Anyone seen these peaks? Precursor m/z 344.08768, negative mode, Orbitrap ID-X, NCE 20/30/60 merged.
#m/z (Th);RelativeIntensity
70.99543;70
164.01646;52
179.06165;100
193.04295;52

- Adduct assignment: [M-H]-
- Monoisotopic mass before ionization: 345.0947
- Empirical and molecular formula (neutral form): C17H16FN3O2S
- Deduced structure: Cc1nc(-c2ccco2)sc1CNC(=O)NCc1ccc(F)cc1
